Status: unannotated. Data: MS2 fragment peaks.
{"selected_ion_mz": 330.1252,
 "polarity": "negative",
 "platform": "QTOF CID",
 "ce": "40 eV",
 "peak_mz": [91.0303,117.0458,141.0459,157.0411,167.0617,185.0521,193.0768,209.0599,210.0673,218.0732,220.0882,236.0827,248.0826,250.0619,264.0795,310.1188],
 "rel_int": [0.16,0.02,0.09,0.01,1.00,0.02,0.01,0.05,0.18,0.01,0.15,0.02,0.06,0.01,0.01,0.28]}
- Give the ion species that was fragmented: [M-H]-
- What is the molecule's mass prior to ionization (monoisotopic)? 331.1332
- Precursor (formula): C17H17FN3O3-
- Write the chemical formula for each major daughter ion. 310.1188 C17H16N3O3-; 210.0673 C12H8N3O-; 167.0617 C11H7N2-
- Deduce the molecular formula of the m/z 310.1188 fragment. C17H16N3O3-
- Identify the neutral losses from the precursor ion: FH (hydrogen fluoride) to 310.1188
- Write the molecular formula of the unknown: C17H18FN3O3
- Calculate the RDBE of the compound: 10
- Substructures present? amide; aniline nitrogen; benzene ring; pyridine; aryl fluoride
- Structure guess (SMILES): O=C(NCC1COCCO1)c1cccnc1Nc1ccccc1F
